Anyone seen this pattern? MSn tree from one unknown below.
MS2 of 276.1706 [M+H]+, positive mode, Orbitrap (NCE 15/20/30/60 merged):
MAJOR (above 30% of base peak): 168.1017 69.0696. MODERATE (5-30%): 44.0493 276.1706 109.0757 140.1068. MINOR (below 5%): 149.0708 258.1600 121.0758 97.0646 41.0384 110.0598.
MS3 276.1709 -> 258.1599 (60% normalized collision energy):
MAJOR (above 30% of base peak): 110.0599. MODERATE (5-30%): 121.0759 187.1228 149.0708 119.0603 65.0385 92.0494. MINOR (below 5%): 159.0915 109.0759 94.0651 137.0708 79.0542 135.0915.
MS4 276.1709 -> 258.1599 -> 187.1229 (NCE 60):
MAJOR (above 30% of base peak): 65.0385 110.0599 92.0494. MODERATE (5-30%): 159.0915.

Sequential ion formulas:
C15H22N3O2+ -(H2O)-> C15H20N3O+
1. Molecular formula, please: C15H21N3O2
2. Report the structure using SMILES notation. c1cc(C)cc(NC(=O)CN(C)C(=O)C2CCCC2)n1
